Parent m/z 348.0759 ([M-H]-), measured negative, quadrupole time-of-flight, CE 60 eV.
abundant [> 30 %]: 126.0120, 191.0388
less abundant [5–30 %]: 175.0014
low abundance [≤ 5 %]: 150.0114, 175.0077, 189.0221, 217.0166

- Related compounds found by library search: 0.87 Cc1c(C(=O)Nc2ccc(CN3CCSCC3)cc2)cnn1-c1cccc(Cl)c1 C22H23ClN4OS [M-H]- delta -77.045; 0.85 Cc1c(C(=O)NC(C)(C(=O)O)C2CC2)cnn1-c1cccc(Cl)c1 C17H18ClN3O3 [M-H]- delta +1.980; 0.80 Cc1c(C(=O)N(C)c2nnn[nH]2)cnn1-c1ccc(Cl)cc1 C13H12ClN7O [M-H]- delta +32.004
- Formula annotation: C16H16ClN3O4
- Assigned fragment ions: 191.0388 C10H8ClN2-; 189.0221 C10H6ClN2-
- What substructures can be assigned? carboxylic acid; amide; benzene ring; morpholine; pyrazole; aryl chloride
- Annotation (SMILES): Cc1c(C(=O)N2CCOCC2C(=O)O)cnn1-c1cccc(Cl)c1
